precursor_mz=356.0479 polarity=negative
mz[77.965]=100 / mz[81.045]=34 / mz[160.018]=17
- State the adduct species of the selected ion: [M-H]-
- What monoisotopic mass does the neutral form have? 357.0550
- Chemical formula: C14H16ClN3O4S
- Major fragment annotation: 81.045 C4H5N2-, 77.965 NO2S-
- Structure, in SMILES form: Cn1cc(S(=O)(=O)NCC(Cc2cccc(Cl)c2)C(=O)O)cn1
- MS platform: Orbitrap ID-X
- Which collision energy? NCE 60
